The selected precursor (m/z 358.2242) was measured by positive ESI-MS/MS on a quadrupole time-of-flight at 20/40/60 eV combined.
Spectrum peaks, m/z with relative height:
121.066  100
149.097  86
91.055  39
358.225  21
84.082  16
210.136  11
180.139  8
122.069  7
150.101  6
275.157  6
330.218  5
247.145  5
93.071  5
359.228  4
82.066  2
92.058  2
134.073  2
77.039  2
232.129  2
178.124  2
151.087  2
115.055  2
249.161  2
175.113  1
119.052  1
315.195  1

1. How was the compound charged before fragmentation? [M+H]+
2. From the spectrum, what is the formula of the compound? C19H27N5O2
3. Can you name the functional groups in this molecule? amide, methoxy, secondary amine, benzene ring, piperidine
4. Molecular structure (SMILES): COc1ccccc1CC(C)N(C)C(=O)c1cn(C2CCNCC2)nn1
5. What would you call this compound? N-[1-(2-methoxyphenyl)propan-2-yl]-N-methyl-1-(piperidin-4-yl)-1H-1,2,3-triazole-4-carboxamide
